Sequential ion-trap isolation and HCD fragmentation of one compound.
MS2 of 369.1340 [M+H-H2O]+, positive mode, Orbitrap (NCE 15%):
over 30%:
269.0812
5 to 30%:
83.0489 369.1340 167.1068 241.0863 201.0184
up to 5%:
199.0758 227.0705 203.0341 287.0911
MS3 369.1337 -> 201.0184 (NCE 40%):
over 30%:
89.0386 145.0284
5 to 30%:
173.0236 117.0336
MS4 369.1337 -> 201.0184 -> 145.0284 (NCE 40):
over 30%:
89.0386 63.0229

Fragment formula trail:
C21H21O6+ -(C10H16O2)-> C11H5O4+ -(C2O2)-> C9H5O2+
Formula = C21H22O7
Smiles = CC=C(C)C(=O)OC(COc1c2occc2cc2ccc(=O)oc12)C(C)(C)O
Name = Tomasin
